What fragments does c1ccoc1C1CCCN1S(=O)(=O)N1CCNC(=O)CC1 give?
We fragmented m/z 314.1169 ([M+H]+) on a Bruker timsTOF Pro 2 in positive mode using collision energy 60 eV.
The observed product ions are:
135.024 32
103.055 39
98.061 17
97.077 19
95.050 5
93.070 14
91.055 61
86.060 37
81.033 10
79.055 14
77.039 100
70.065 7
CCS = 161.9
